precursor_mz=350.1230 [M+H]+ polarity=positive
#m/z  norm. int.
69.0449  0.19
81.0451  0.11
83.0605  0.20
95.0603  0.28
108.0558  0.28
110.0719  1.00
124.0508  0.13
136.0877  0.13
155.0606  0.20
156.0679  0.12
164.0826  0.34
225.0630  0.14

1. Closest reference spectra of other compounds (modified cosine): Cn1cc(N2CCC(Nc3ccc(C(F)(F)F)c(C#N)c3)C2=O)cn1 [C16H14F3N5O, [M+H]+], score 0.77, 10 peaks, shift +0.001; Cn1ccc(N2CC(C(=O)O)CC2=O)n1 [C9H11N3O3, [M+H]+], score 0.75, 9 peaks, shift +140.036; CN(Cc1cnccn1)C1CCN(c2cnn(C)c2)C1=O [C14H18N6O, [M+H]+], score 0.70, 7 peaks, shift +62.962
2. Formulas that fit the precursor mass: C16H14F3N5O (+1.9 ppm), C14H19F3N3O2P (-2.8 ppm), C16H17F2N5S (-4.4 ppm), C13H27Cl2FNO2P (+4.8 ppm), C11H20F4N3O3P (-6.1 ppm); 77 CHNOPSFCl formulas within 10 ppm
3. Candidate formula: C16H14F3N5O
4. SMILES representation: Cn1cc(N2CCC(Nc3ccc(C(F)(F)F)cc3C#N)C2=O)cn1
5. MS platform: Bruker timsTOF Pro 2
6. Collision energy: 60 eV
7. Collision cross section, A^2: 181.6
